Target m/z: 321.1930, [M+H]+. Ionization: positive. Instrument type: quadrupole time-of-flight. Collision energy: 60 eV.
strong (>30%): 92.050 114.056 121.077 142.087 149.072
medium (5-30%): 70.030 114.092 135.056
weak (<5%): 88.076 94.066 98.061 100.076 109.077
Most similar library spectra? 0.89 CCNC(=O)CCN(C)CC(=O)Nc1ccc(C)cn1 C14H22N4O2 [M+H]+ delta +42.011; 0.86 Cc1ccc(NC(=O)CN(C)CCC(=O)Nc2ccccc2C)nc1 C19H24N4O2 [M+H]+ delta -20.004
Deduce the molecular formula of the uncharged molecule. C16H24N4O3
Assigned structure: Cc1cccc(NC(=O)CN(C)CCC(=O)N2CCOCC2)n1
